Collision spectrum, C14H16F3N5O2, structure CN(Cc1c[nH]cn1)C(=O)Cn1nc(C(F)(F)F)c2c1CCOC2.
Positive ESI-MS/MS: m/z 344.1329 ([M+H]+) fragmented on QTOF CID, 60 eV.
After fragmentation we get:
Dominant (> 30 %) | 81.045 [C4H5N2+] 175.048 [C7H6F3N2+]
Intermediate (5–30 %) | 205.059 [C8H8F3N2O+] 187.049 [C8H6F3N2+] 177.064 [C7H8F3N2+] 167.043
Minor (≤ 5 %) | 155.042 148.038 127.036 128.032 140.031
Collision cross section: 171.0
